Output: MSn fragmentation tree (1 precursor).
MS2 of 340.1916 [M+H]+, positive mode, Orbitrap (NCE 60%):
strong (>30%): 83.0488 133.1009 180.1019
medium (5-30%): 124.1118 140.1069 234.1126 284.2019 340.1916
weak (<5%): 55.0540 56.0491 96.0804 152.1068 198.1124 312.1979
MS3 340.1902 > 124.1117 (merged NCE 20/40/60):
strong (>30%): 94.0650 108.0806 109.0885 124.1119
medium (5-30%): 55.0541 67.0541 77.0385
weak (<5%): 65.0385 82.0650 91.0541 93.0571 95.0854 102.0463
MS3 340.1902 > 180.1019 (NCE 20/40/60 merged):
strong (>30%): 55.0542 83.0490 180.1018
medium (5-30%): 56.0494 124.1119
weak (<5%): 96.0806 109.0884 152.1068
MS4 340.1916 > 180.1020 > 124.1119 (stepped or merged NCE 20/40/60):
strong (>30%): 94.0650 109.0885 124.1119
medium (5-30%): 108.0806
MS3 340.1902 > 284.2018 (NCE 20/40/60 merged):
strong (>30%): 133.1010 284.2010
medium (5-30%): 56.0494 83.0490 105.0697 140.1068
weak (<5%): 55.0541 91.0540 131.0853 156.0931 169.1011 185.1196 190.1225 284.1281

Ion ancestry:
C21H26NO3+ -(C11H12O)-> C10H14NO2+ -(C2O2)-> C8H14N+
C21H26NO3+ -(C2O2)-> C19H26NO+
What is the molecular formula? C21H25NO3
Structure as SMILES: Cc1cc(C)c(-c2c(O)c3c(n(C)c2=O)CC(C)(C)CC3=O)c(C)c1
